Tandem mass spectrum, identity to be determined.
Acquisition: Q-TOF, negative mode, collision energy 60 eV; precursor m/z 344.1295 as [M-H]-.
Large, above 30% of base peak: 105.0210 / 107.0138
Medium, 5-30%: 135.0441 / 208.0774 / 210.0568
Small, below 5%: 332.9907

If [M-H]- is correct, the neutral compound is 344.1295 + 1.0073 = 345.1368 Da.
For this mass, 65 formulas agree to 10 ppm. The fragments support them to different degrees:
C22H19NO3 +0.8 ppm, 99%
C15H19N7OS -1.2 ppm, 99%
C12H17F2N7O3 +2.0 ppm, 99%
Fragment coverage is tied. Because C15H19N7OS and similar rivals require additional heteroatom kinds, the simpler C22H19NO3 is chosen (+0.8 ppm; RDBE 14).
Given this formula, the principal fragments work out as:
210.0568 C13H8NO2-, loss of C9H10O
208.0774 C14H10NO-, loss of C8H8O2
135.0441 C8H7O2-, loss of C14H11NO
107.0138 C6H3O2-, loss of C16H15NO
105.0210 C6H3NO-, loss of C16H15O2
Pieces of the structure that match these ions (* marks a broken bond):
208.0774 *C(=O)Nc1ccccc1Cc1ccccc1
135.0441 *c1ccc2c(c1)OCCO2
Answer: C22H19NO3, c1(Cc2ccccc2NC(=O)c2ccc3c(c2)OCCO3)ccccc1
